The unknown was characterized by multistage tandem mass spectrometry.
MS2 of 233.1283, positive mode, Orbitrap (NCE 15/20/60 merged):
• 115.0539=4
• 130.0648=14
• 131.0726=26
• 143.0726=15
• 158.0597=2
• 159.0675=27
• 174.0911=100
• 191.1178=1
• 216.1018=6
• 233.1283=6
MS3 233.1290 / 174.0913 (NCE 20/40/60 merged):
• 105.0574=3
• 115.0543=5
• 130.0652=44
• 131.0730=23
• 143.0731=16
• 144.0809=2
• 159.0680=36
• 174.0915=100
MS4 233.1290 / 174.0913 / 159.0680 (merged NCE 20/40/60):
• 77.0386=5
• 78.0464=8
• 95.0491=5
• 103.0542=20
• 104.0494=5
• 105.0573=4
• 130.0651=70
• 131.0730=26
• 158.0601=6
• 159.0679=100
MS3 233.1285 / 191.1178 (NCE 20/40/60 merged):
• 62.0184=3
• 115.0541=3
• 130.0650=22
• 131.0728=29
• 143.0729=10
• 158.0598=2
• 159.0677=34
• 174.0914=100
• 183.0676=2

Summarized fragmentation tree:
C13H17N2O2+, minus C2H5NO gives C11H12NO+, minus CH3 gives C10H9NO+
C13H17N2O2+, minus C2H2O gives C11H15N2O+
In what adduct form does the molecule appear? [M+H]+. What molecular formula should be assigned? C13H16N2O2. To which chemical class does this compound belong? Indoles and derivatives / Indoles. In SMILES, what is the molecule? COc1ccc2[nH]cc(CCNC(C)=O)c2c1. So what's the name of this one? Melatonin. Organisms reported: Homo sapiens, Trigonella foenum-graecum, Solanum lycopersicum and others.
